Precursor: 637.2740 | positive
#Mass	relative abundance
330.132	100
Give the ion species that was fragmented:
[2M+Na]+
Which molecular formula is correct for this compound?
C16H21NO5
Elemental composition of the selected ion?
C32H42N2NaO10+
Instrument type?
Bruker timsTOF Pro 2
Which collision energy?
40 eV
CCS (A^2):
231.8
